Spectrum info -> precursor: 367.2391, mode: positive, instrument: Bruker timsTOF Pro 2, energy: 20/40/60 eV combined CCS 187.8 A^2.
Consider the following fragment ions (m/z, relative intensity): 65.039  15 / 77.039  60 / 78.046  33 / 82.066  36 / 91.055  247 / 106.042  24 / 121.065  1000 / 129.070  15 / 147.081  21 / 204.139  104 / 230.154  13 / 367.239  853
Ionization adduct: [M+H]+. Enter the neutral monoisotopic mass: 366.2307. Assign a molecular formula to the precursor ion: C23H31N2O2+. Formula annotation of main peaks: 204.139 C13H18NO+; 121.065 C8H9O+; 91.055 C7H7+; 82.066 C5H8N+; 78.046 C6H6+; 77.039 C6H5+. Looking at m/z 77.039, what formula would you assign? C6H5+. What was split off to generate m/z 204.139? C10H13NO. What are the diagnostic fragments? 91.055 = benzyl/tropylium, 77.039 = phenyl. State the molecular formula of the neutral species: C23H30N2O2. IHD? 10. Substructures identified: amide; methoxy; tertiary amine; benzene ring; piperidine. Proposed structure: COc1cccc(CN2CCC(NC(=O)CCCc3ccccc3)CC2)c1.
